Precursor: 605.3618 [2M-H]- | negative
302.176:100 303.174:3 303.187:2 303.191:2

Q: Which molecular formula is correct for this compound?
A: C18H25NO3
Q: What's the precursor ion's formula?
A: C36H49N2O6-
Q: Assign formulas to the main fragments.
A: 302.176 C18H24NO3-
Q: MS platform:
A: Bruker timsTOF Pro 2
Q: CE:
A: 20 eV
Q: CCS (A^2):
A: 246.9
